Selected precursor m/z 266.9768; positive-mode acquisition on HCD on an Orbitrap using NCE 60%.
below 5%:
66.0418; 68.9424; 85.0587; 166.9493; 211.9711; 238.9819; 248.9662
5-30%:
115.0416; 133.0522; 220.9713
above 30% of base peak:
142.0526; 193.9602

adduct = [M+H]+
neutral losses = H2O (water) to 248.9662, CH2O2 (formic acid (or H2O + CO)) to 220.9713
formula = C10H7BrN2O2
groups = carboxylic acid; benzene ring; pyrazole; aryl bromide
smiles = O=C(O)c1cccc(-n2cc(Br)cn2)c1
